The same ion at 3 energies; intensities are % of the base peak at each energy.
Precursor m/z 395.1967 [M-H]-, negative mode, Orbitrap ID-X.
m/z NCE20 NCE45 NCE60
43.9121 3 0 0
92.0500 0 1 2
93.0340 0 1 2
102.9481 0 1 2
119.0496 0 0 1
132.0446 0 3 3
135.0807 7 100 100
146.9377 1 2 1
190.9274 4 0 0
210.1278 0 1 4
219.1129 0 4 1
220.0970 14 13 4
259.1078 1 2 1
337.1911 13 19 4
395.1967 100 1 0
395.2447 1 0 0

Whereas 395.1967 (C23H27N2O4-) is the most intense fragment under gentle conditions, 135.0807 (C9H11O-) prevails under harsh ones.
1. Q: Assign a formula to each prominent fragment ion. 337.1911 C21H25N2O2-, 135.0807 C9H11O-
2. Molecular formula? C23H28N2O4
3. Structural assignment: CC(C)c1ccccc1OCC(=O)Nc1ccc(C(=O)NCC2CCCO2)cc1
